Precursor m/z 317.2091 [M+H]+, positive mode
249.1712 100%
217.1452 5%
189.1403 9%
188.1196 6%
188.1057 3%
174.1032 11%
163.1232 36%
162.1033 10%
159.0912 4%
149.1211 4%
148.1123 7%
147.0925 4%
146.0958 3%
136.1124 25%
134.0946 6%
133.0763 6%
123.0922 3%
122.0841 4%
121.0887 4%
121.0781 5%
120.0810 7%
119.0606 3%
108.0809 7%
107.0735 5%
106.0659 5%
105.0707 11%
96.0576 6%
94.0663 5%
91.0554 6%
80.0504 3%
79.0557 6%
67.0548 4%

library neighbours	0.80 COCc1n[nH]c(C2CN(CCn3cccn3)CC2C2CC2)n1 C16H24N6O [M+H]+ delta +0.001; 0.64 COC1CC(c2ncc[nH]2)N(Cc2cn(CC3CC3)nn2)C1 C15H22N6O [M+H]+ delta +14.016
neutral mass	316.2012
candidate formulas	C16H24N6O (+2.1 ppm), C15H29ClN4O (-3.7 ppm), C11H24F4N6 (+6.2 ppm), C13H28N6OS (-8.6 ppm); 16 CHNOPSFCl formulas within 10 ppm
formula	C16H24N6O
groups	methoxy, tertiary amine, pyrrolidine, imidazole
smiles	COCc1n[nH]c(C2CN(CCn3ccnc3)CC2C2CC2)n1
instrument	Bruker timsTOF Pro 2
collision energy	40 eV
ccs	172.3
